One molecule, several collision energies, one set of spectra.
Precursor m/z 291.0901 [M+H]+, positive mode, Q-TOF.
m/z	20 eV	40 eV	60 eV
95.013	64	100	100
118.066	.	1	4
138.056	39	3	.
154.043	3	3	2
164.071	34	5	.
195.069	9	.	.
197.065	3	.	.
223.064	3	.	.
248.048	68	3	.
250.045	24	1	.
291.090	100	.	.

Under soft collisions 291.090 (C15H16ClN2O2+) leads; under hard collisions 95.013 (C5H3O2+) leads.
Question: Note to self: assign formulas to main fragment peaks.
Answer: 248.048 C13H11ClNO2+; 164.071 C9H10NO2+; 138.056 C7H8NO2+; 95.013 C5H3O2+
Question: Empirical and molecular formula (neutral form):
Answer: C15H15ClN2O2
Question: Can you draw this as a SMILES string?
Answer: O=C(c1ccco1)N1CCN(c2cccc(Cl)c2)CC1
